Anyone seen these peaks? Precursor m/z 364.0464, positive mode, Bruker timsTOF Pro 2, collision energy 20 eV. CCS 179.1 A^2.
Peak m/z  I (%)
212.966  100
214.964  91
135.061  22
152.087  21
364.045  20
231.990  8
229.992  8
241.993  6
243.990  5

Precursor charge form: [M+H]+. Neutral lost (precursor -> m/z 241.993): C8H7F. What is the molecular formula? C16H15BrFN3O. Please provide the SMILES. c1c(F)cccc1C1CC1NC(=O)c1[nH]nc(C2CC2)c1Br. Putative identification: 4-bromo-3-cyclopropyl-N-[2-(3-fluorophenyl)cyclopropyl]-1H-pyrazole-5-carboxamide.
